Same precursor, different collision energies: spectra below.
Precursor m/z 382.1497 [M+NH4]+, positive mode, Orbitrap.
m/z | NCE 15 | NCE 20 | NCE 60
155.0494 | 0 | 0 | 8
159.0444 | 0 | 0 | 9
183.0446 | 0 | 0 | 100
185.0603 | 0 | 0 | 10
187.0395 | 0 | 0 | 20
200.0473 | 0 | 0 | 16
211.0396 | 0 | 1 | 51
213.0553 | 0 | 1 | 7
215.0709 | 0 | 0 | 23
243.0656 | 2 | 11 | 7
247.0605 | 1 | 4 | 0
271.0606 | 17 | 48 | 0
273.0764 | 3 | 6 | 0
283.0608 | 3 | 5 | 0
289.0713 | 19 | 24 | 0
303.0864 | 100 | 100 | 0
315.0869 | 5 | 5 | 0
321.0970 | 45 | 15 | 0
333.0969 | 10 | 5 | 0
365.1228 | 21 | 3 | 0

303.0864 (C16H15O6+) is most intense at low collision energy but is overtaken by 183.0446 (C12H7O2+) at high collision energy.
Q: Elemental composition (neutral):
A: C18H20O8
Q: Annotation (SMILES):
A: COC(=O)CC1CC2(C(=O)c3c(O)cccc3C2(O)C(=O)OC)C(C)O1
